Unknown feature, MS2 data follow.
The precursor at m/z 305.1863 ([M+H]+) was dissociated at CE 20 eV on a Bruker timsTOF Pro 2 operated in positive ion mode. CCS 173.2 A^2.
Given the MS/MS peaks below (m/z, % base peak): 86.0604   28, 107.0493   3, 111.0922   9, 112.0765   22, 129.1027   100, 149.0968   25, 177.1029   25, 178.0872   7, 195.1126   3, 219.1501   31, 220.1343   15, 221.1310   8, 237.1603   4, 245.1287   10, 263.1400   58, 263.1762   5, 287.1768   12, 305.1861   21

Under [M+H]+, neutral M equals 305.1863 - 1.0073 = 304.1790 Da.
16 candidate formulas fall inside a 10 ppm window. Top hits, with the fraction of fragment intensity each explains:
C17H24N2O3 +1.1 ppm, 98%
C12H25ClN6O +3.9 ppm, 83%
C11H25N6O2P +4.5 ppm, 89%
Best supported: C17H24N2O3, mass error +1.1 ppm, RDBE 7.
Proposed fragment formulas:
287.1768 C17H23N2O2+, loss of water (H2O)
263.1400 C14H19N2O3+, loss of propene (C3H6)
220.1343 C13H18NO2+, loss of C4H7NO
219.1501 C13H19N2O+, loss of C4H6O2
177.1029 C10H13N2O+, loss of C7H12O2
149.0968 C10H13O+, loss of C7H12N2O2
129.1027 C6H13N2O+, loss of C11H12O2
112.0765 C6H10NO+, loss of C11H15NO2
86.0604 C4H8NO+, loss of C13H17NO2
Substructure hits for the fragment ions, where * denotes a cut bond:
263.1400 *Oc1cccc(CC(=O)N2CCNC(=O)CC2C)c1
149.0968 *Cc1cccc(OC(C)C)c1
129.1027 *N1CCNC(=O)CC1C
112.0765 *CCNC(=O)CC(*)C
Verdict: CC(C)Oc1cccc(CC(=O)N2CCNC(=O)CC2C)c1 (formula C17H24N2O3).
Isomers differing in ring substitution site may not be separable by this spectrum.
